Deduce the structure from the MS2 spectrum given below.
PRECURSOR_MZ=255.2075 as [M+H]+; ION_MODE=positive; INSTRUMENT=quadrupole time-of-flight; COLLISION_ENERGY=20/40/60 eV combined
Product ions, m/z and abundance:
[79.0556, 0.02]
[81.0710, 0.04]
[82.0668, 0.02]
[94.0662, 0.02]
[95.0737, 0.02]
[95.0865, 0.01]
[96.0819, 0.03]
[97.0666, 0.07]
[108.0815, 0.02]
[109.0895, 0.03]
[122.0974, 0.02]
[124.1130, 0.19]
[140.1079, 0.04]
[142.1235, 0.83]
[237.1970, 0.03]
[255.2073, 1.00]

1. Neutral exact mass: 254.1994
2. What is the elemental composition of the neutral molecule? C14H26N2O2
3. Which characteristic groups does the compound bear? amide; alcohol; tertiary amine; piperidine
4. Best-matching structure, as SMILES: C1CN(CC(=O)NC2CCCC2)CCC1C(C)O
